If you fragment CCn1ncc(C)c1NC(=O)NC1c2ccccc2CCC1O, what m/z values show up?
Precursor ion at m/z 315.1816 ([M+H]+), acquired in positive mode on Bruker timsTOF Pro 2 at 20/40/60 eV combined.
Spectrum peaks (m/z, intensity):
81.045 7
96.056 6
97.064 4
98.072 38
117.070 3
124.051 34
126.103 63
128.062 4
129.070 11
147.081 23
152.082 100
164.108 8
315.182 17
CCS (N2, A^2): 176.9
